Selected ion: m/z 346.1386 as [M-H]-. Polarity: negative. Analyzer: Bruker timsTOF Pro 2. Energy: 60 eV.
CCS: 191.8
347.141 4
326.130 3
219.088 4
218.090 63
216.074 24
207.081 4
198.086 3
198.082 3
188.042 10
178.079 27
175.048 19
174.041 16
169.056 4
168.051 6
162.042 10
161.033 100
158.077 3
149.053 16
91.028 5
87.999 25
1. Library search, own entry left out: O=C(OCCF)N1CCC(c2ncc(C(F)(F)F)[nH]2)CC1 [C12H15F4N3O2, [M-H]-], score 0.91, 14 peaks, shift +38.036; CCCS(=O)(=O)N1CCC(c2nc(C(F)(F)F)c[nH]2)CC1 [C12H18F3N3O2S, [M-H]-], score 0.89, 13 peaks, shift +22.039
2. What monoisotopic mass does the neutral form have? 347.1457
3. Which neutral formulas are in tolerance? C15H20F3N3O3 (+0.6 ppm), C10H26FN5O3S2 (-0.7 ppm), C23H22ClN (+5.2 ppm), C13H20ClF2N7 (+6.3 ppm), C23H19F2N (-7.7 ppm); 62 CHNOPSFCl formulas within 10 ppm
4. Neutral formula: C15H20F3N3O3
5. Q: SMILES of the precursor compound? C1(c2ncc(C(F)(F)F)[nH]2)CCN(C(=O)OCC2CCCO2)CC1
